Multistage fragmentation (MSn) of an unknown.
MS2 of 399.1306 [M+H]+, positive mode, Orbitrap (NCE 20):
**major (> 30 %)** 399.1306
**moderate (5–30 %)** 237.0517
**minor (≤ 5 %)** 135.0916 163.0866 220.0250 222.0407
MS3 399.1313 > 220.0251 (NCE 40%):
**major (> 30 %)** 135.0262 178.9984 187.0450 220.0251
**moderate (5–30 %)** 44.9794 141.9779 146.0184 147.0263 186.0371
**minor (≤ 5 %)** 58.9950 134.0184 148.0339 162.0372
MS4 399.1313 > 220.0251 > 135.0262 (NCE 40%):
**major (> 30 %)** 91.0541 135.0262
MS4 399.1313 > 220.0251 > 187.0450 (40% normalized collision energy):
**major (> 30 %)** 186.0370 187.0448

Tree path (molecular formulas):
C20H23N4OS2+ -(C9H13N3O)-> C11H10NS2+ -(HS)-> C11H9NS+
- Molecular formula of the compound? C20H22N4OS2
- SMILES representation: Cc1nc(-c2cc3c(s2)CCN(C(=O)C2CCc4cnn(C)c4C2)C3)cs1
